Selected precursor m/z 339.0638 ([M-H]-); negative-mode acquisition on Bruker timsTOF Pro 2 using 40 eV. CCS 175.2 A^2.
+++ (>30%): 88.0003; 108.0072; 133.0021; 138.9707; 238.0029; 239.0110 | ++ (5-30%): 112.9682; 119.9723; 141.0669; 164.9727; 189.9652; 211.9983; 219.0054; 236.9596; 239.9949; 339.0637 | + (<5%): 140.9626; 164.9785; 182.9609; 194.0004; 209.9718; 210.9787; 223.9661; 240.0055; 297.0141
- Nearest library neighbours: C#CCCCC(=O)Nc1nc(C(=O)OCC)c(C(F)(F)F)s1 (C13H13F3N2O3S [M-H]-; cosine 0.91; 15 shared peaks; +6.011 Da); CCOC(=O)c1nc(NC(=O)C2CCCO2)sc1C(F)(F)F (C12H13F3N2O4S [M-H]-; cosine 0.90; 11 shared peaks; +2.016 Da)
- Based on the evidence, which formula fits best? C12H15F3N2O4S
- How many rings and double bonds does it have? 5
- Best-matching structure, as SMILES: O(CC)C(=O)c1nc(NC(=O)COC(C)C)sc1C(F)(F)F
